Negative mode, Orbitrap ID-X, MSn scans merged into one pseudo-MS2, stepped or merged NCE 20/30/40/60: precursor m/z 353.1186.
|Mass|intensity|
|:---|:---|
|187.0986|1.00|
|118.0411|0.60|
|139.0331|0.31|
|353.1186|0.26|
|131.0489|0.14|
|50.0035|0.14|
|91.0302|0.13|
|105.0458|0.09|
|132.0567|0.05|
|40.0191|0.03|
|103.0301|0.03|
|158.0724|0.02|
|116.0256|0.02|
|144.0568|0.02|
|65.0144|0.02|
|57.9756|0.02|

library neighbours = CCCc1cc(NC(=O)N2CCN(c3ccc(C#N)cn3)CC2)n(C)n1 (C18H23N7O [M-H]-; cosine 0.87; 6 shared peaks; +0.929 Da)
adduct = [M-H]-
neutral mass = 354.1263
candidate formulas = C13H23FN2O6S (-0.6 ppm), C17H18N6OS (-1.1 ppm), C13H20F6O4 (-2.0 ppm); 43 CHNOPSFCl formulas within 5 ppm
formula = C17H18N6OS
smiles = N#Cc1ccc(N2CCN(C(=O)Nc3nc(C4CC4)cs3)CC2)nc1
